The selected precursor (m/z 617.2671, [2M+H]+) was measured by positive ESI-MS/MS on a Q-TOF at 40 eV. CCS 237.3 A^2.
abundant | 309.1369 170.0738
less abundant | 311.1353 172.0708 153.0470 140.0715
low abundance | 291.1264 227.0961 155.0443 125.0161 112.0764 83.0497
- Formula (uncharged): C16H21ClN2O2
- What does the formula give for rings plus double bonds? 7
- Annotated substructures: amide; benzene ring; aryl chloride
- Output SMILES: CC(Cc1ccccc1Cl)NC(=O)CNC(=O)C1CC1C
- Which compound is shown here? N-[1-(2-chlorophenyl)propan-2-yl]-2-[(2-methylcyclopropyl)formamido]acetamide
